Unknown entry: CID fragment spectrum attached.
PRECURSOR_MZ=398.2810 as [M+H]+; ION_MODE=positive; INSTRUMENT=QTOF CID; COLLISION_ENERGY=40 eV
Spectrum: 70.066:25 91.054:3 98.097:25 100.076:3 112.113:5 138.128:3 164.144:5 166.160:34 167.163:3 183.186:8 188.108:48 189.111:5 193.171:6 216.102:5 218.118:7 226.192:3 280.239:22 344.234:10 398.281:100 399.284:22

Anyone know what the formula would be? C24H35N3O2. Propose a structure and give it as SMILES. CC(NC(=O)C1CCCN1C(=O)Cc1ccccc1)C1CCCN(C2CCC2)C1.
